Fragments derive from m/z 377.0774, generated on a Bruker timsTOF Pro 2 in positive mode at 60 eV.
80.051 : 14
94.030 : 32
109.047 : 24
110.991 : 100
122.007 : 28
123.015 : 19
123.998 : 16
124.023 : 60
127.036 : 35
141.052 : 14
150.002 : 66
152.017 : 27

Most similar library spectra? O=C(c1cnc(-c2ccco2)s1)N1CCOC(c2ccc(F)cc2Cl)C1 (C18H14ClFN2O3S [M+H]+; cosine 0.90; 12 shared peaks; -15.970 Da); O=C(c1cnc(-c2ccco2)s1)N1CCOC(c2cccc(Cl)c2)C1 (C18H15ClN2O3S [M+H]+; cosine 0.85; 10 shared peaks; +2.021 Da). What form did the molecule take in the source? [M+H]+. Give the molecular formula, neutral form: C18H14F2N2O3S. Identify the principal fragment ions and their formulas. 141.052 C8H7F2+; 127.036 C7H5F2+. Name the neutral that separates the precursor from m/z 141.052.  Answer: C10H8N2O3S. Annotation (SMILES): O=C(c1cnc(-c2ccco2)s1)N1CCOC(c2ccc(F)cc2F)C1.
